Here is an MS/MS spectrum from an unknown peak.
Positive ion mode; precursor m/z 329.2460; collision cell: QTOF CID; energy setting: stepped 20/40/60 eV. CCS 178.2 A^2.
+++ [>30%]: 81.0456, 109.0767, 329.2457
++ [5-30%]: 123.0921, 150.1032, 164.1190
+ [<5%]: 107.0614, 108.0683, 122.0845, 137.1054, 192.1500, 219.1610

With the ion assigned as [M+H]+, the free molecule has mass 329.2460 - 1.0073 = 328.2387.
Only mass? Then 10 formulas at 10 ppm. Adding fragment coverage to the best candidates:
C15H29FN6O +0.1 ppm, 97%
C18H28N6 +3.6 ppm, 99%
C15H32N6S -6.7 ppm, 97%
Tied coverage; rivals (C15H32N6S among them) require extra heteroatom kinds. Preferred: C18H28N6, +3.6 ppm, RDBE 8.
Identify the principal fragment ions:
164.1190 C9H14N3+, loss of C9H15N3
150.1032 C8H12N3+, loss of C10H17N3
123.0921 C7H11N2+, loss of C11H18N4
122.0845 C7H10N2+, loss of C11H19N4
109.0767 C6H9N2+, loss of C12H20N4
81.0456 C4H5N2+, loss of C14H24N4
Putative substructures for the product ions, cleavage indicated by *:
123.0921 *c1cc(CC)nc(C)n1
122.0845 *c1cc(CC)nc(C)n1
109.0767 *Cc1cnn(CC)c1
It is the C18H28N6 compound drawn as CCc1cc(N2CCCN(Cc3cnn(CC)c3)CC2)nc(C)n1.
